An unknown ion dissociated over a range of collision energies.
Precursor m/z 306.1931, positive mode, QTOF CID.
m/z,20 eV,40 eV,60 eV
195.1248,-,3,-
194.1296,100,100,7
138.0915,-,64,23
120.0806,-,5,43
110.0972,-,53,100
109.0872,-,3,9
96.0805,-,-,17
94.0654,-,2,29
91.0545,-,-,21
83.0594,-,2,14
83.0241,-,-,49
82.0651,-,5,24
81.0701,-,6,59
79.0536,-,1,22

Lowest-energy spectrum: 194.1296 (C10H16N3O+) on top. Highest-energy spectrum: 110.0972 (C7H12N+) on top.
Question: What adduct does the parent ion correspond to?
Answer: [M+H]+
Question: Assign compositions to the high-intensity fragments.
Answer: 194.1296 C10H16N3O+, 138.0915 C8H12NO+, 110.0972 C7H12N+, 96.0805 C6H10N+, 91.0545 C7H7+, 83.0594 C4H7N2+, 83.0241 C3H3N2O+, 82.0651 C5H8N+
Question: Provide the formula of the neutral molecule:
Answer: C15H23N5O2
Question: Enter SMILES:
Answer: Cc1noc(C2CCN(C(C)c3nc(C(C)C)no3)CC2)n1
